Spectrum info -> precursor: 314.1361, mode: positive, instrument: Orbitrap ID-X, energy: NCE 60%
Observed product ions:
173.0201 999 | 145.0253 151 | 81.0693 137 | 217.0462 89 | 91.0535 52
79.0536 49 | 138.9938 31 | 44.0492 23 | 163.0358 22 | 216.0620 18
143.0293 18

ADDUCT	[M+H]+
FORMULA	C16H18F3NO2
SMILES	O=C(c1ccc(C(F)(F)F)cc1)N1CCOC2CCCCC21
